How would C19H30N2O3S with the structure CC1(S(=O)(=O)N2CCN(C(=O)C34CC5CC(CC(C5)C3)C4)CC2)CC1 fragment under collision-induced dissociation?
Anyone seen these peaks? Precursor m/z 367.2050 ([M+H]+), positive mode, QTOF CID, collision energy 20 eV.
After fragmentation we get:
30-100%: [135.118 [C10H15+], 367.206 [C19H31N2O3S+]]
5-30%: [203.086, 339.210 [C18H31N2O2S+]]
0-5%: [163.113 [C11H15O+]]
Ion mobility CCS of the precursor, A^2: 186.6
